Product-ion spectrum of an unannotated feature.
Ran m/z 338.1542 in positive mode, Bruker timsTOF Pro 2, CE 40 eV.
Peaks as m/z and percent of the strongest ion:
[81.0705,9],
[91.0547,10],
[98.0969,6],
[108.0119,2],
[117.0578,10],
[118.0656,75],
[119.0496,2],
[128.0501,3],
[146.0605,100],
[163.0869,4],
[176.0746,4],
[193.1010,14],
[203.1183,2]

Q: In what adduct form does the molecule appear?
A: [M+H]+
Q: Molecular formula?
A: C16H23N3O3S
Q: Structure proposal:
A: CS(=O)(=O)NC1CCCC1CNC(=O)C1CC1c1cccnc1
